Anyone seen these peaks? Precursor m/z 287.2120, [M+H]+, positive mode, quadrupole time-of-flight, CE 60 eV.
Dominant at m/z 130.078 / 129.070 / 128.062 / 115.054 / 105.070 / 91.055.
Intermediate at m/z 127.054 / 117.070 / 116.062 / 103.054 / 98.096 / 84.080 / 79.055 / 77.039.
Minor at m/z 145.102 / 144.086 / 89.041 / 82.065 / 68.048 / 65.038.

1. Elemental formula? C18H26N2O
2. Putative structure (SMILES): Cc1ccccc1C1CC(NC2CCC(=O)NC2(C)C)C1
